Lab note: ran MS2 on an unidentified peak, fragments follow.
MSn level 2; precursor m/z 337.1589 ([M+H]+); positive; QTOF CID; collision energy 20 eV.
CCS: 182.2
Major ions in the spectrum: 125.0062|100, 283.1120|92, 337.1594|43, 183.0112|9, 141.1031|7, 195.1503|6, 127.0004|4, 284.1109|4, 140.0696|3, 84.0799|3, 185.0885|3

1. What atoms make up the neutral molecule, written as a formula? C17H24N2O3S
2. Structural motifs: amide; piperidine; thiophene
3. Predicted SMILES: C1CN(C(=O)COCC2CC2)CCC1NC(=O)c1ccc(C)s1
